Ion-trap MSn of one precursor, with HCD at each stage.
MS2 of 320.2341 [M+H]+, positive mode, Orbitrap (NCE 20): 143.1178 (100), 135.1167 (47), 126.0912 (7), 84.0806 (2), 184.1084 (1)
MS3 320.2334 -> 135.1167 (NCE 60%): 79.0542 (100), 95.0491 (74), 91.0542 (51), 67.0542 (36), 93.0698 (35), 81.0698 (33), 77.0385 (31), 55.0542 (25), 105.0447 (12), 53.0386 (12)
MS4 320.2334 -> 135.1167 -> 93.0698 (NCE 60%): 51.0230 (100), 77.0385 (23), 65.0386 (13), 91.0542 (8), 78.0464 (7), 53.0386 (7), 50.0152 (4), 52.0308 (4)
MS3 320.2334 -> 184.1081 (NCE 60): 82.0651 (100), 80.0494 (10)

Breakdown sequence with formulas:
C18H30N3O2+ -(C8H15N3O2)-> C10H15+ -(C3H6)-> C7H9+
C18H30N3O2+ -(C10H16)-> C8H14N3O2+
1. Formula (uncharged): C18H29N3O2
2. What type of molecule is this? Piperidines / N-acylpiperidines
3. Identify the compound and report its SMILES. CC(=O)N1CCC(NC(=O)NC23CC4CC(CC(C4)C2)C3)CC1
